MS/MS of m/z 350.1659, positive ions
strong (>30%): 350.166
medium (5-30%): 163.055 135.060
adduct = [M+H]+
formula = C21H20FN3O
precursor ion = C21H21FN3O+
groups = amide; benzene ring; imidazole; aryl fluoride
smiles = Cc1nc2ccccc2n1C1CN(C(=O)C2(c3ccc(F)cc3)CC2)C1
instrument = Orbitrap ID-X
collision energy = NCE 20%
